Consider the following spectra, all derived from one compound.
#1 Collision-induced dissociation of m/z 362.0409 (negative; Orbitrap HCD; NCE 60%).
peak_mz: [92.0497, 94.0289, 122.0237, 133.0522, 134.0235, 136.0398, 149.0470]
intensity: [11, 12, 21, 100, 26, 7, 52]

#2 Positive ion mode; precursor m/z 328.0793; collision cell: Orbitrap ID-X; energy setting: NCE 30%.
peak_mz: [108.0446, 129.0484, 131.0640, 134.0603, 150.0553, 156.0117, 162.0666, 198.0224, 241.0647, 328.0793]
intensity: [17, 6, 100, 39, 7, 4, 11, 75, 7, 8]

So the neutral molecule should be 327.0715 from 362.0409 as [M+Cl]-, 327.0720 from 328.0793 as [M+H]+.
1. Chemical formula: C13H17N3O3S2
2. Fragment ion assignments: from the [M+H]+ precursor, 241.0647 C10H13N2O3S+, 198.0224 C8H8NO3S+, 134.0603 C8H8NO+, 131.0640 C5H11N2S+, 129.0484 C5H9N2S+
3. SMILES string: CCSC1=NCCN1S(=O)(=O)c1ccc(NC(C)=O)cc1
